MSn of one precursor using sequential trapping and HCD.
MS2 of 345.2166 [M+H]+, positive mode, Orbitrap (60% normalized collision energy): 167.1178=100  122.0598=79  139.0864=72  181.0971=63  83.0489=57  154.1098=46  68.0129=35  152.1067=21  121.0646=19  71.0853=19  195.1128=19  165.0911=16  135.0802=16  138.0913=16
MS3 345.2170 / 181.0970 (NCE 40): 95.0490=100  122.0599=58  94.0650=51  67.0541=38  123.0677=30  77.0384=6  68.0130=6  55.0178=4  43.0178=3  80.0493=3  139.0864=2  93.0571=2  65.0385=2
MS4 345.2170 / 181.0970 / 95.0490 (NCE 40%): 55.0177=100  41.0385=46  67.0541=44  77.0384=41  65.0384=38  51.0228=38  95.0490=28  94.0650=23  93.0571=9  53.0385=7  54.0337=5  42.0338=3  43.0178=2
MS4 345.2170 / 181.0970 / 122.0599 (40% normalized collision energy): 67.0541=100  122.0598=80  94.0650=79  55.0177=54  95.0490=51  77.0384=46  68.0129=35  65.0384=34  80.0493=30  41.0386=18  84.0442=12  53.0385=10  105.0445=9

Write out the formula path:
C20H29N2O3+, minus C11H16O gives C9H13N2O2+, minus C3H6N2O gives C6H7O+
C20H29N2O3+, minus C11H16O gives C9H13N2O2+, minus C2H5NO gives C7H8NO+
Question: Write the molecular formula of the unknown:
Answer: C20H28N2O3
Question: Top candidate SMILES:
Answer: Cc1ccc(C(C)C)c(OCC(=O)NN=C2CC(=O)CC(C)(C)C2)c1
Question: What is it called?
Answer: N'-[(1Z)-3,3-dimethyl-5-oxocyclohexylidene]-2-[5-methyl-2-(propan-2-yl)phenoxy]acetohydrazide
